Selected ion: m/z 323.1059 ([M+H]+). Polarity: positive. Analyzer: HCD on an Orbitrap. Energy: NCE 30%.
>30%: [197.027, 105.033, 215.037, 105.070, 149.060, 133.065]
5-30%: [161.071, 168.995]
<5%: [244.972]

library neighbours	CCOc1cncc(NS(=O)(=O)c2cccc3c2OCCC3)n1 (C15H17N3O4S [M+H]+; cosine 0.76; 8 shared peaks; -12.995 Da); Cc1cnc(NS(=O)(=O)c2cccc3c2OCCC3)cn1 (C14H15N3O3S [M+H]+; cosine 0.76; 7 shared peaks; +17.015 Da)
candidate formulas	C15H18N2O4S (-0.3 ppm), C7H20ClFN6O3S (-1.2 ppm), C12H22ClF3O2S (+1.6 ppm), C16H11FN6O (+2.4 ppm); 35 CHNOPSFCl formulas within 5 ppm
formula	C15H18N2O4S
precursor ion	C15H19N2O4S+
rdbe	8
groups	sulfonamide; benzene ring
smiles	CC(C)c1cc(NS(=O)(=O)c2cccc3c2OCCC3)no1
